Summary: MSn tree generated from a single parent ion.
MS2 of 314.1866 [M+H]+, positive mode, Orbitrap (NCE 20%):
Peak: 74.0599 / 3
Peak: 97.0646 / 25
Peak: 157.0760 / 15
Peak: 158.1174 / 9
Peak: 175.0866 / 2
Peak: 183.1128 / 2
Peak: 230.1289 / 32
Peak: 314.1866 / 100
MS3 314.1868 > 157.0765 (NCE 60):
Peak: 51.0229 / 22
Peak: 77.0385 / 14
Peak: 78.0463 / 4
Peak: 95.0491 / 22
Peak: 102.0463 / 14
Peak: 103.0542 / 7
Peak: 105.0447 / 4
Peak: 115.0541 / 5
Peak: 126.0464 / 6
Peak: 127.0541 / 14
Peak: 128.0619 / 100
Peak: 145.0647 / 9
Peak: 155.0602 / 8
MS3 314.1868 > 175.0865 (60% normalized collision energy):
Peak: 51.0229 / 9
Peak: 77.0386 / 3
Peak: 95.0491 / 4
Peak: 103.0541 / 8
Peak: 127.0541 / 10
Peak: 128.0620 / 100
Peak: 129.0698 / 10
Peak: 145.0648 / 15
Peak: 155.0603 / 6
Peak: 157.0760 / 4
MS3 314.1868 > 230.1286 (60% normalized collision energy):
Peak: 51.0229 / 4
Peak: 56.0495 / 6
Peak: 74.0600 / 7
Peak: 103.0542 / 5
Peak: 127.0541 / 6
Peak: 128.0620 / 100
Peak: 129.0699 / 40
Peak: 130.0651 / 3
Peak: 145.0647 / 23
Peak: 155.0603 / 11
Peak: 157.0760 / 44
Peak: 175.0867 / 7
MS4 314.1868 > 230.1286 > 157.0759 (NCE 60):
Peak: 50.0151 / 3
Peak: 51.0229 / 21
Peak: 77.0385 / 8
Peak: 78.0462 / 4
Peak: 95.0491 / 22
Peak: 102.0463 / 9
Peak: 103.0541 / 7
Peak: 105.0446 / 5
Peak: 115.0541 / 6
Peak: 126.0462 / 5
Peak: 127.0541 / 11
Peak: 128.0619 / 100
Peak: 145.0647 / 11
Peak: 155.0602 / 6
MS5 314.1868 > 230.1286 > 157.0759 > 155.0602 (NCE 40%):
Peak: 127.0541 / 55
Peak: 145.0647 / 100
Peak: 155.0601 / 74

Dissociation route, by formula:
C18H24N3O2+ -(C8H15NO2)-> C10H9N2+
C18H24N3O2+ -(C8H13NO)-> C10H11N2O+
C18H24N3O2+ -(C5H8O)-> C13H16N3O+ -(C3H7NO)-> C10H9N2+ -(H2)-> C10H7N2+
1. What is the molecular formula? C18H23N3O2
2. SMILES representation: c1ccc(-c2cc(CN3CCOC4(CCCOC4)C3)[nH]n2)cc1
